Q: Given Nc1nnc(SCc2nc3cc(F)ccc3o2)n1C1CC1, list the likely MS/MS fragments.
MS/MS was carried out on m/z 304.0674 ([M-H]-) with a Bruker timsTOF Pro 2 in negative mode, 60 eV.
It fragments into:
81.045 / 23; 113.999 / 22 C2H2N4S-; 114.001 / 32; 136.017 / 13; 136.021 / 100 C7H3FNO-; 150.035 / 22
154.032 / 13; 181.001 / 24
CCS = 166.9
